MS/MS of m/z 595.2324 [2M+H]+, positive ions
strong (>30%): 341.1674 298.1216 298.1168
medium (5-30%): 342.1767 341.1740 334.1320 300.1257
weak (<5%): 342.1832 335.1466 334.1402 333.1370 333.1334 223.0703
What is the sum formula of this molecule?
C16H15N3O3
Which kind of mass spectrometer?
Bruker timsTOF Pro 2
CE:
20 eV
Collision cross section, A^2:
229.6
